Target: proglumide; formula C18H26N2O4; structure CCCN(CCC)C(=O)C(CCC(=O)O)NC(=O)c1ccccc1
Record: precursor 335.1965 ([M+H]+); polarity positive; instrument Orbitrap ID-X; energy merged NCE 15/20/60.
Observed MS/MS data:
- > 30 %: 102.1276 [C6H16N+], 105.0333 [C7H5O+], 234.0762 [C12H12NO4+]
- 5–30 %: 60.0807 [C3H10N+], 84.0443 [C4H6NO+], 95.0489 [C6H7O+], 206.0813 [C11H12NO3+]
